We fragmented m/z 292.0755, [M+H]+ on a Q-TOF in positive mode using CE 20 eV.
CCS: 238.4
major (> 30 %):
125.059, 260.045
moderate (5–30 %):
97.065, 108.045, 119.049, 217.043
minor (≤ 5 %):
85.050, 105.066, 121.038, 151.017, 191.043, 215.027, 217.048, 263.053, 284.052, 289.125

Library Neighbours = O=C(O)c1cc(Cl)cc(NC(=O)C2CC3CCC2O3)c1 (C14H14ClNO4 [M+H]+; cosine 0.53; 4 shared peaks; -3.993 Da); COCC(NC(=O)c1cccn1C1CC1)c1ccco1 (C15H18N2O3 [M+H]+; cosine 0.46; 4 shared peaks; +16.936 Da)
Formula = C13H13N3O3S
Rdbe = 9
Smiles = C(Nc1nnc(-c2cccs2)o1)c1ccc(COC)o1
